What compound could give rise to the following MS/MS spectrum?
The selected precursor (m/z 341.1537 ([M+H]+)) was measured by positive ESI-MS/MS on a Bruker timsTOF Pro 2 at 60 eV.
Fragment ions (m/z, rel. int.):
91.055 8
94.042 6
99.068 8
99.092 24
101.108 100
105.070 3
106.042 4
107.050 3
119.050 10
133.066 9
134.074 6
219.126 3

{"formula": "C16H24N2O4S", "groups": "amide, sulfone, tertiary amine, benzene ring, piperazine", "smiles": "CN1CCN(C(=O)CCCOc2ccc(S(C)(=O)=O)cc2)CC1"}
